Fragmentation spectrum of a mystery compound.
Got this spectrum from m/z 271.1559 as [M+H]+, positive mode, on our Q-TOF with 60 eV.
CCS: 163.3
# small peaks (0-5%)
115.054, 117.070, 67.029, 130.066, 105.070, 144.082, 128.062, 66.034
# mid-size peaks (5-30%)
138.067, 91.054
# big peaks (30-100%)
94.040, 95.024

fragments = 138.067 C6H8N3O+; 117.070 C9H9+; 115.054 C9H7+; 95.024 C4H3N2O+; 94.040 C4H4N3+; 91.054 C7H7+
formula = C15H18N4O
groups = amide; tertiary amine; benzene ring; pyrazole
smiles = O=C(NCCN1CCc2ccccc2C1)c1cc[nH]n1
